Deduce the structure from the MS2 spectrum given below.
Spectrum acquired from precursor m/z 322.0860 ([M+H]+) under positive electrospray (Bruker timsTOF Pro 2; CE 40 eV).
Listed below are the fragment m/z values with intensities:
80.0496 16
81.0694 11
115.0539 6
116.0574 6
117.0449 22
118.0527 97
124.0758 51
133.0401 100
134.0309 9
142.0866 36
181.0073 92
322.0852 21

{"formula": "C14H15N3O4S", "smiles": "O=C(O)C1CC2CCC1N2S(=O)(=O)c1c[nH]c2ncccc12"}
